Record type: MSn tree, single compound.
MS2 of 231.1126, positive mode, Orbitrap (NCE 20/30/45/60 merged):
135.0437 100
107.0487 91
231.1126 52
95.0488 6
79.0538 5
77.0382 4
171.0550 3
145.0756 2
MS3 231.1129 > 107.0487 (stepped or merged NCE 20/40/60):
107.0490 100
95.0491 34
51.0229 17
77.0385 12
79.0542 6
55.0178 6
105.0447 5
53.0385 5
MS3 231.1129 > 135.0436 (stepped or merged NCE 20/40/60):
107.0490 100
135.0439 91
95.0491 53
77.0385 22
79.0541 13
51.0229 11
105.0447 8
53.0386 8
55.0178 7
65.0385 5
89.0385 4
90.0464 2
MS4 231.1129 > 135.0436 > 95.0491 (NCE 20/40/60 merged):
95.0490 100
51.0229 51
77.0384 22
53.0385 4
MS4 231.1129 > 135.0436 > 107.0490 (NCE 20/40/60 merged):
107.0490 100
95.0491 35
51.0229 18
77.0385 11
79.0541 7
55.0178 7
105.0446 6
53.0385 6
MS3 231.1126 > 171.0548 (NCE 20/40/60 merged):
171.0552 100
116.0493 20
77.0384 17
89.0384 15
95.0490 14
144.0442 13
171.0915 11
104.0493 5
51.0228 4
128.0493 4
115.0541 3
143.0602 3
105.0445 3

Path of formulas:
C13H15N2O2+ -(C6H8N2O)-> C7H7O+
C13H15N2O2+ -(C5H8N2)-> C8H7O2+ -(C2O)-> C6H7O+
C13H15N2O2+ -(C5H8N2)-> C8H7O2+ -(CO)-> C7H7O+
C13H15N2O2+ -(C3H8O)-> C10H7N2O+
Question: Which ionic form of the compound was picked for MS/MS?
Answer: [M+H]+
Question: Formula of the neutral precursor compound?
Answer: C13H14N2O2
Question: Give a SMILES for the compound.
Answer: Cc1cc(C)n(Cc2ccc(C(=O)O)cc2)n1
